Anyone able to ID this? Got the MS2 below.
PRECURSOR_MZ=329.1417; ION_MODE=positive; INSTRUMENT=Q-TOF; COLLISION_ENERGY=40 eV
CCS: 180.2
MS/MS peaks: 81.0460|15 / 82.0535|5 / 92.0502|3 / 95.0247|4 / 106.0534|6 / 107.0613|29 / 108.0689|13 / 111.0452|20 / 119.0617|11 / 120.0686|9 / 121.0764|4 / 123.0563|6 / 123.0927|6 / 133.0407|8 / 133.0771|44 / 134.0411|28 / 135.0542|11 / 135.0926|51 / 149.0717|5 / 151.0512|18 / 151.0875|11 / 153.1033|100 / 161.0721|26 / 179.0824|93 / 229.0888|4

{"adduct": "[M+H]+", "formula": "C17H17FN4O2", "smiles": "N#Cc1ccc(CNC(=O)C2CCCOC2c2ncc[nH]2)cc1F"}
